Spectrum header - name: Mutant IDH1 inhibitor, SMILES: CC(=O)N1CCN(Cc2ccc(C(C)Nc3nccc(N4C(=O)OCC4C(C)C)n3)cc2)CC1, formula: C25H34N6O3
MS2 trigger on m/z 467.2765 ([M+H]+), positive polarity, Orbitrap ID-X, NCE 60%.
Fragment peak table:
>30% at m/z 117.0696.
5-30% at m/z 111.0662 115.0540 223.1194.
<5% at m/z 91.0539 110.0710 123.0663 138.1025 179.1292.
